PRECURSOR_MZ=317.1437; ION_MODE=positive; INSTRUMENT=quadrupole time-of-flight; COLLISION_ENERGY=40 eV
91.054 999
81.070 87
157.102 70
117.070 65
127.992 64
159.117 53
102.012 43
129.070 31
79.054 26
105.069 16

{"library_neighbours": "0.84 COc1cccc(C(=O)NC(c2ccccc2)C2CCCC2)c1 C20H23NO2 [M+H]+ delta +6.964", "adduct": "[M+H]+", "neutral_mass": "316.1358", "candidate_formulas": "C16H26ClO2P (+1.7 ppm), C16H20N4OS (+2.0 ppm), C10H25ClN4O3S (+9.0 ppm), C20H22ClF (-9.4 ppm), C9H21FN4O7 (-9.5 ppm); 43 CHNOPSFCl formulas within 10 ppm", "formula": "C16H20N4OS", "fragments": "157.102 C12H13+; 127.992 C3H2N3OS+; 117.070 C9H9+; 91.054 C7H7+; 81.070 C6H9+", "groups": "urea; benzene ring", "smiles": "CN(C(=O)Nc1nncs1)C1CCC(c2ccccc2)CC1", "name": "1-methyl-1-(4-phenylcyclohexyl)-3-(1,3,4-thiadiazol-2-yl)urea"}
